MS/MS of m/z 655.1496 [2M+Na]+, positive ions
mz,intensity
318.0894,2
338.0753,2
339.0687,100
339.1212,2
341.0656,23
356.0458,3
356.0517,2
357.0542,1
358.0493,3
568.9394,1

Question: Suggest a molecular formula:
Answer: C14H15ClF2N2O2
Question: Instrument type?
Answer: Bruker timsTOF Pro 2
Question: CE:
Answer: 20 eV
Question: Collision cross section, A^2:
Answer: 232.9
